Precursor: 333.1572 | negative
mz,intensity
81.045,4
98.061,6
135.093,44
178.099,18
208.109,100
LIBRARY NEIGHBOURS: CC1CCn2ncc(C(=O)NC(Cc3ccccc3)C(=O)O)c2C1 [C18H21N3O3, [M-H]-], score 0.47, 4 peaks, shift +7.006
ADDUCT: [M+HCOO]-
FORMULA: C15H20N4O2
SMILES: Cn1nccc1C1OCCCC1C(=O)NCc1ccc[nH]1
NAME: (2R,3R)-2-(1-methyl-1H-pyrazol-5-yl)-N-[(1H-pyrrol-2-yl)methyl]oxane-3-carboxamide
INSTRUMENT: Bruker timsTOF Pro 2
COLLISION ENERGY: 40 eV
CCS: 175.6
